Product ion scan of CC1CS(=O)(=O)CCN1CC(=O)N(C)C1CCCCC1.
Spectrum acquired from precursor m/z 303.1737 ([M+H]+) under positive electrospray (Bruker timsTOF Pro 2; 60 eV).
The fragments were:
big peaks: [104.0169, 120.0119, 162.0587]
mid-size peaks: [77.0060, 82.0657, 96.0813, 105.0009, 133.0319]
small peaks: [75.9860]
